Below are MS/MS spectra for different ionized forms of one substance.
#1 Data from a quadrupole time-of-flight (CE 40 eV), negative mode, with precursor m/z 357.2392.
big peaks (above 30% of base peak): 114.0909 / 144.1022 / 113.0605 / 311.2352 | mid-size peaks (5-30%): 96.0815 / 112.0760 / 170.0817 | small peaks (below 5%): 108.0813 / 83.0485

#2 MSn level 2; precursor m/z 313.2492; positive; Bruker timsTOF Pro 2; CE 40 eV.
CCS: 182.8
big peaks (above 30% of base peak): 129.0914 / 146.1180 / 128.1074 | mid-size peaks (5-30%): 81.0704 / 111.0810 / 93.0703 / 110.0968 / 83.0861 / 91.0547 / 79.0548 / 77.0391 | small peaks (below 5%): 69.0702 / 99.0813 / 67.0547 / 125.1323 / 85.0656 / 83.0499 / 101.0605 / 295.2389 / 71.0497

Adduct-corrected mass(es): 312.2410 from 357.2392 as [M+HCOO]-, 312.2419 from 313.2492 as [M+H]+.
1. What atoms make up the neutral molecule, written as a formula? C17H32N2O3
2. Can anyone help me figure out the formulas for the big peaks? from the [M+HCOO]- precursor, 311.2352 C17H31N2O3-, 144.1022 C7H14NO2-, 114.0909 C6H12NO-, 113.0605 C6H9O2-, 96.0815 C6H10N-
3. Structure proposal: CCC1(CNC(=O)NCC2(CO)CCOCC2)CCCCC1
4. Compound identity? 3-[(1-ethylcyclohexyl)methyl]-1-{[4-(hydroxymethyl)oxan-4-yl]methyl}urea
